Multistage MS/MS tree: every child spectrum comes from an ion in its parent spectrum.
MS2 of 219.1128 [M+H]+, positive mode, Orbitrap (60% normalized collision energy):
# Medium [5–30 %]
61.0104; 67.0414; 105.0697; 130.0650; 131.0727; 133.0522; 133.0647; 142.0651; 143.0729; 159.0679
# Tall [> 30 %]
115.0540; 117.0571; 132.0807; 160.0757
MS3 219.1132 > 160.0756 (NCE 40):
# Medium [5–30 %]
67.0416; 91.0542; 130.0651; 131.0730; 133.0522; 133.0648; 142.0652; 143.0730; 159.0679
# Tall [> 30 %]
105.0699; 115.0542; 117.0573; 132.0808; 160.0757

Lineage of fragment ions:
C12H15N2O2+ -(C2H5NO)-> C10H10NO+
{"formula": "C12H14N2O2", "class": "Hydroxyindoles", "np_class": "Alkaloids; Tryptophan alkaloids", "smiles": "CC(=O)NCCc1c[nH]c2ccc(O)cc12", "name": "N-Acetyl-5-hydroxytryptamine"}
